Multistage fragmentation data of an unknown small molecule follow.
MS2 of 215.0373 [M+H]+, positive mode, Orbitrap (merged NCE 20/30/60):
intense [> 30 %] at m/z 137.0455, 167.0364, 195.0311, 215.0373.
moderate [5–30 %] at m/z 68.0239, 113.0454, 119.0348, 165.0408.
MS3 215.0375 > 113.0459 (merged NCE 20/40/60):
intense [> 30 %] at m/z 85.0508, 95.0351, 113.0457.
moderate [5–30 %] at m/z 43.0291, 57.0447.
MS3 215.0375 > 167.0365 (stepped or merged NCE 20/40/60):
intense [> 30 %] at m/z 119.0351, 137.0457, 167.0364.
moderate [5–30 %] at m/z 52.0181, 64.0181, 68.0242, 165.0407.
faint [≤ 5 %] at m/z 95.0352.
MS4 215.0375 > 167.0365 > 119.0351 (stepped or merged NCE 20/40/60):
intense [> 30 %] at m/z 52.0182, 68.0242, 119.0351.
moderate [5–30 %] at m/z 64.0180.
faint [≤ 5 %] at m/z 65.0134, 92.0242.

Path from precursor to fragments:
C7H5F2N4O2+ -(CHFO)-> C6H4FN4O+ -(CHFO)-> C5H3N4+
- State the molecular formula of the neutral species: C7H4F2N4O2
- Proposed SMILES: O=C(O)c1cnc2ncnn2c1C(F)F
